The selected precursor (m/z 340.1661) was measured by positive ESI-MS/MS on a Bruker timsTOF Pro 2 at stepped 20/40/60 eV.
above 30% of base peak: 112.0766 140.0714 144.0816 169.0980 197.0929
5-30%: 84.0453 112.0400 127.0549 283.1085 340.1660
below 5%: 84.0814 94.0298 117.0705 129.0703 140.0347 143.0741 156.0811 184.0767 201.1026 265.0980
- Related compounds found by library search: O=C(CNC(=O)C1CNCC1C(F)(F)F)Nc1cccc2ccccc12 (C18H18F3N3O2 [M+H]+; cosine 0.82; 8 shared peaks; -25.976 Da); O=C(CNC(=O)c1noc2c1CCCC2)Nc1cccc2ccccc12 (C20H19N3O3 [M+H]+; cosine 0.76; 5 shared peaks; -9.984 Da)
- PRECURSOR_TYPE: [M+H]+
- Top-ranked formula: C19H21N3O3
- Write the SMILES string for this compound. CCN1CC(C(=O)NCC(=O)Nc2cccc3ccccc23)CC1=O
